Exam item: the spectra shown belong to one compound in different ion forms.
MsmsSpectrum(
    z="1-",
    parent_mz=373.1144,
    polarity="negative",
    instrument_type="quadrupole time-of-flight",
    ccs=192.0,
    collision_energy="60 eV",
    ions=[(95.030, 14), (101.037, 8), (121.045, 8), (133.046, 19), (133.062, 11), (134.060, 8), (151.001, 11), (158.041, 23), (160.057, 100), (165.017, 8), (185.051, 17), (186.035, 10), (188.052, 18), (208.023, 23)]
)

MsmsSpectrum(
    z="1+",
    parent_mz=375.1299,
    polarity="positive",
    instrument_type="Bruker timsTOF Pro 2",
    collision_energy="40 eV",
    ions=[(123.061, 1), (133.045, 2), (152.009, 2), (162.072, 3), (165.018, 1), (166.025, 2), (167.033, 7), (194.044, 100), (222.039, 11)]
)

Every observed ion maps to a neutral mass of 374.1217 from 373.1144 as [M-H]-, 374.1226 from 375.1299 as [M+H]+.
formula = C18H19FN4O2S
fragments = from the [M+H]+ precursor, 222.039 C11H9FNOS+, 194.044 C10H9FNS+
smiles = CCc1nn(C)cc1NC(=O)Cn1c(-c2ccc(F)cc2)c(C)sc1=O
